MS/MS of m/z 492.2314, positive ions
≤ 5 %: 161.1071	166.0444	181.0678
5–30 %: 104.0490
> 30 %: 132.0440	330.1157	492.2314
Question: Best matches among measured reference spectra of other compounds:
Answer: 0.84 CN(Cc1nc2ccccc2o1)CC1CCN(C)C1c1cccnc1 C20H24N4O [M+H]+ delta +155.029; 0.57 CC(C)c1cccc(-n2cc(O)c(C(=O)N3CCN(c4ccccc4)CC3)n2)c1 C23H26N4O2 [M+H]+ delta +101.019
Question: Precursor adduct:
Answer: [M+H]+
Question: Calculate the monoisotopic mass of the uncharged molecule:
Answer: 491.2243
Question: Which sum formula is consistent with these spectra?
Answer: C28H33N3O3S
Question: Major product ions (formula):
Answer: 330.1157 C18H20NO3S+, 181.0678 C10H13OS+, 161.1071 C10H13N2+, 132.0440 C8H6NO+, 104.0490 C7H6N+
Question: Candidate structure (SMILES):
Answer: c1ccc(N2CCN(C(=O)c3ccc(CNS(=O)(=O)c4ccc(C(C)(C)C)cc4)cc3)CC2)cc1
Question: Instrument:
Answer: Orbitrap ID-X
Question: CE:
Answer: stepped or merged NCE 20/30/60
